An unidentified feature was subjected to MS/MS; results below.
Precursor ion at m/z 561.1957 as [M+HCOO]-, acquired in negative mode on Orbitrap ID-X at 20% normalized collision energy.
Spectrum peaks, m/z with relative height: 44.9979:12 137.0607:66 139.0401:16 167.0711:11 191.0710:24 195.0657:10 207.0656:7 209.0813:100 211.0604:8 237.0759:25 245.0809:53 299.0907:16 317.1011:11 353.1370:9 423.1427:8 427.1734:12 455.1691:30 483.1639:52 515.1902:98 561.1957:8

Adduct [M+HCOO]- -> M = 561.1957 - 44.9982 = 516.1975 Da
Of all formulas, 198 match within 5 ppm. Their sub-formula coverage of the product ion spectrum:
C23H34ClFN4O4S +0.3 ppm, 100%
C29H26F2N4O3 +0.4 ppm, 100%
C24H32N6O3S2 -0.5 ppm, 100%
C20H29FN6O9 -1.0 ppm, 100%
C27H32O10 -4.0 ppm, 100%
Fragment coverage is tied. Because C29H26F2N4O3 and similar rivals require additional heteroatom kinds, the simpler C27H32O10 is chosen (-4.0 ppm; RDBE 12).
Major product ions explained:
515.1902 C27H31O10-, loss of formic acid from the adduct (CH2O2)
483.1639 C26H27O9-, loss of C2H6O3
245.0809 C14H13O4-, loss of C14H20O8
209.0813 C11H13O4-, loss of C17H20O8
137.0607 C8H9O2-, loss of C20H24O10
Which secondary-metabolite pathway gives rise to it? Terpenoids > Triterpenoids
What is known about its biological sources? Khaya senegalensis, Khaya ivorensis and others
Conclusion: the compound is COC(=O)C(O)C1C2(C)CC3(O)C(C(=O)C2O)C24OC25CC(=O)OC(c2ccoc2)C5(C)CCC4C13C, formula C27H32O10.
